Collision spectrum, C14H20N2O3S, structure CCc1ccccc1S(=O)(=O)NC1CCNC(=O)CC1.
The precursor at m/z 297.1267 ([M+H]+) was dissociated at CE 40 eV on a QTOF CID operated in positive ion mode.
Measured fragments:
"77.039","13" C6H5+
"79.055","21" C6H7+
"103.055","23" C8H7+
"105.071","100" C8H9+
"112.077","2" C6H10NO+
CCS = 166.6
